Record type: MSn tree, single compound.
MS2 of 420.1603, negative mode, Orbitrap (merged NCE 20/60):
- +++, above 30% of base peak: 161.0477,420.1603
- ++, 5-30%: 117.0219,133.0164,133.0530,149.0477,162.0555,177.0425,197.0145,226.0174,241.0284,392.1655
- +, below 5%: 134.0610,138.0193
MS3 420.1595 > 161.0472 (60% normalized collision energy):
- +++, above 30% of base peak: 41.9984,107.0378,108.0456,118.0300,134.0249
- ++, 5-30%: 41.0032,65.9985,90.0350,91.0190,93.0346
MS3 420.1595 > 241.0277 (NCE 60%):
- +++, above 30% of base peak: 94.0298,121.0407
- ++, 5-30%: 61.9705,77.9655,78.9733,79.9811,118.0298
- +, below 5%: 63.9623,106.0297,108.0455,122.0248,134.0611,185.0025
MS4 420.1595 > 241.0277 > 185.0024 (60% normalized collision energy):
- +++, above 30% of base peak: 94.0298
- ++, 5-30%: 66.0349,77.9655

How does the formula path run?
C20H26N3O5S- -(C11H19N2O3S)-> C9H7NO2-
C20H26N3O5S- -(C11H17NO)-> C9H9N2O4S- -(C3H4O)-> C6H5N2O3S-
adduct: [M-H]-
formula: C20H27N3O5S
smiles: CC1Oc2ccc(S(=O)(=O)N3CCC(C(=O)NC4CCCC4)CC3)cc2NC1=O
